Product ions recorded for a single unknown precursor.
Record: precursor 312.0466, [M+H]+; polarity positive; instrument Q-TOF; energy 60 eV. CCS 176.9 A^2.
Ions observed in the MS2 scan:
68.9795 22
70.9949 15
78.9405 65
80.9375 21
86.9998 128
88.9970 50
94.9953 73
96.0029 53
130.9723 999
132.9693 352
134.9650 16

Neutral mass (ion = [M+H]+): 312.0466 - 1.0073 = 311.0393 Da.
75 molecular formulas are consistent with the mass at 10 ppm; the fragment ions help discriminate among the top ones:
C10H15FNO5PS +0.2 ppm, 99%
C11H15ClFNO4S -0.4 ppm, 96%
C9H11F2N3O5S +1.9 ppm, 95%
C14H14ClNO3S +3.3 ppm, 96%
C13H14NO4PS +3.9 ppm, 96%
C14H14ClNO3S and C10H15FNO5PS explain the fragments about equally well. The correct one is C14H14ClNO3S (+3.3 ppm, RDBE 8).
Fragments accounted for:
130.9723 C5H4ClS+, loss of C9H11NO3
96.0029 C5H4S+, loss of C9H11ClNO3
94.9953 C5H3S+, loss of C9H12ClNO3
Each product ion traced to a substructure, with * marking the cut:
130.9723 *Cc1ccc(Cl)s1
96.0029 *Cc1ccc(*)s1
94.9953 *Cc1ccc(*)s1
The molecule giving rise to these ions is O=C(NCCO)c1ccc(OCc2ccc(Cl)s2)cc1 (C14H14ClNO3S).
